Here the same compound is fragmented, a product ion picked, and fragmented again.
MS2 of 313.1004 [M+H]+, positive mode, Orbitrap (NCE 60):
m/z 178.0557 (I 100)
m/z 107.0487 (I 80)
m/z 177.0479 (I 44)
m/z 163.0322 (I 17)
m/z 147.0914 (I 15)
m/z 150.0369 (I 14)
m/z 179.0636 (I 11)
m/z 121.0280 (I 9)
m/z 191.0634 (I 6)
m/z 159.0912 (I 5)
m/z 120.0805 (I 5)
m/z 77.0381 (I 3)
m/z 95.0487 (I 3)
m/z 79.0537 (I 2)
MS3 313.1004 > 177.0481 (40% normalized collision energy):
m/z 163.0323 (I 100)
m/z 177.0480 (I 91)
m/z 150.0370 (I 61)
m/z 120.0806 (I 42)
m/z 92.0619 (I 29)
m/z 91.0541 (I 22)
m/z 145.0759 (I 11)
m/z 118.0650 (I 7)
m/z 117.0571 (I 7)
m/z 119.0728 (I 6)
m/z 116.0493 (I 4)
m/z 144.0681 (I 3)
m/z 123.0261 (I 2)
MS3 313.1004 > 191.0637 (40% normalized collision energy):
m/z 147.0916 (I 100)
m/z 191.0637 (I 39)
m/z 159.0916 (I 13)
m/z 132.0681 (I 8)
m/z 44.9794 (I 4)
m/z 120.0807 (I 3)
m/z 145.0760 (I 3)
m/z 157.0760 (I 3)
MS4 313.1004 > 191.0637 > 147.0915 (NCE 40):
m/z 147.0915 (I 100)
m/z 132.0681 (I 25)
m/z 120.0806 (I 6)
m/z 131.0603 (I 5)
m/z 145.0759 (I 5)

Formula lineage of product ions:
C17H17N2O2S+ -(C8H8O2)-> C9H9N2S+
C17H17N2O2S+ -(C7H6O2)-> C10H11N2S+ -(CS)-> C9H11N2+
Which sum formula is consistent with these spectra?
C17H16N2O2S
Best-matching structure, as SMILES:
Cc1cc2nc(SCC(=O)c3ccc(O)cc3)[nH]c2cc1C
